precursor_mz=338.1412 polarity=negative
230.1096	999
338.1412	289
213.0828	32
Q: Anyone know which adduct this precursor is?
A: [M-H]-
Q: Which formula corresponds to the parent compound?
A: C18H18FN5O
Q: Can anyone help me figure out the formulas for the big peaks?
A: 230.1096 C13H13FN3-; 213.0828 C13H10FN2-
Q: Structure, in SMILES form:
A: O=C(Cc1ccn[nH]1)N1CCCC1c1nc(-c2ccccc2F)c[nH]1
Q: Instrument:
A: Bruker timsTOF Pro 2
Q: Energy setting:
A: 20 eV
Q: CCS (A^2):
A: 201.0
